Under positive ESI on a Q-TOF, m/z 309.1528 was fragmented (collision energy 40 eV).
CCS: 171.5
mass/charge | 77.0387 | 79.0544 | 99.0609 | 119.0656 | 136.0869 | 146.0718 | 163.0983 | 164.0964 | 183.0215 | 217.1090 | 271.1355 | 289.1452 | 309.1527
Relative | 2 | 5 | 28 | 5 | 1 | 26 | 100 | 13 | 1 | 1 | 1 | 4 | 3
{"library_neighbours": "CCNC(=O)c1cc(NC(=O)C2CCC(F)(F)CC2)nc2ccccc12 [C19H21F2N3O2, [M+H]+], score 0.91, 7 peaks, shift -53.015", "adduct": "[M+H]+", "neutral_mass": "308.1449", "candidate_formulas": "C17H22ClFN2 (-0.1 ppm), C15H18F2N4O (+2.1 ppm), C14H22F2O5 (+6.5 ppm); 27 CHNOPSFCl formulas within 10 ppm", "formula": "C15H18F2N4O", "fragments": "163.0983 C8H11N4+, 146.0718 C8H8N3+, 99.0609 C6H8F+", "smiles": "Cc1[nH]c2ncnc(NC(=O)C3CCC(F)(F)CC3)c2c1C"}
